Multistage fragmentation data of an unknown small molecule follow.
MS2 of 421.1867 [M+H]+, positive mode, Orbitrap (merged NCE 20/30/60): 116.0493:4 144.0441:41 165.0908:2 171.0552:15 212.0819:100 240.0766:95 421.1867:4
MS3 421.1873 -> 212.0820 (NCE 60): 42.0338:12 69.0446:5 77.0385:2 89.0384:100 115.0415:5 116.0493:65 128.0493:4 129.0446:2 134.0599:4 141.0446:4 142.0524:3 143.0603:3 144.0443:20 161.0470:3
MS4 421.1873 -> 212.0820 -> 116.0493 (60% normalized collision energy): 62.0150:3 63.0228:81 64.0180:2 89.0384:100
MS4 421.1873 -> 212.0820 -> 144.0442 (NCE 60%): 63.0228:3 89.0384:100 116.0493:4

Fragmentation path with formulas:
C23H25N4O4+ -(C11H15NO3)-> C12H10N3O+ -(C4H4N2O)-> C8H6N+
C23H25N4O4+ -(C11H15NO3)-> C12H10N3O+ -(C3H4N2)-> C9H6NO+
{"formula": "C23H24N4O4", "smiles": "COc1ccc(CCNC(=O)Cn2c(-c3nnc(C)o3)cc3ccccc32)cc1OC"}
